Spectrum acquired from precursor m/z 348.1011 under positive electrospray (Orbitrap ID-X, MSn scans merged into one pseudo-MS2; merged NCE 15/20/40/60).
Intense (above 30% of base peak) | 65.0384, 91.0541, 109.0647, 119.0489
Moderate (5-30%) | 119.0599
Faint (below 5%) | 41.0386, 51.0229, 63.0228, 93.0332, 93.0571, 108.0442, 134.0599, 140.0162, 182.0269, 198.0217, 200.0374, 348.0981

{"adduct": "[M+H]+", "neutral_mass": "347.0940", "precursor_ion": "C16H18N3O4S+", "fragments": "140.0162 C6H6NOS+, 119.0599 C7H7N2+, 119.0489 C8H7O+, 91.0541 C7H7+", "formula": "C16H17N3O4S", "rdbe": "10", "smiles": "CC(=O)Nc1ccc(S(=O)(=O)NNC(=O)c2cccc(C)c2)cc1"}
